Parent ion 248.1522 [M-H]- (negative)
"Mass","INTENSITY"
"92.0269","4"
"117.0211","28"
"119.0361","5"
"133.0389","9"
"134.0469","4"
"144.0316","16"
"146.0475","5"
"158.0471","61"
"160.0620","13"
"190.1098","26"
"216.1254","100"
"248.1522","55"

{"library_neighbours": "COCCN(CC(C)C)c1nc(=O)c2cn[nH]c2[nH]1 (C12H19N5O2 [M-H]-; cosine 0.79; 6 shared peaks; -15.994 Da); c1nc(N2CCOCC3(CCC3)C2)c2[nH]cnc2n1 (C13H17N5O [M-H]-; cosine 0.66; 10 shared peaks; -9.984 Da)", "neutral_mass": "249.1590", "candidate_formulas": "C12H19N5O (+2.1 ppm), C9H20FN5O2 (-2.5 ppm), C12H27NS2 (+4.0 ppm), C10H24N3O2P (-4.6 ppm), C11H24ClN3O (-5.3 ppm); 6 CHNOPSFCl formulas within 10 ppm", "formula": "C12H19N5O", "precursor_ion": "C12H18N5O-", "name": "N-(2-methoxyethyl)-N-(2-methylpropyl)-7H-purin-6-amine", "smiles": "COCCN(CC(C)C)c1ncnc2nc[nH]c12", "instrument": "Bruker timsTOF Pro 2", "collision_energy": "20/40/60 eV combined", "ccs": "160.6"}
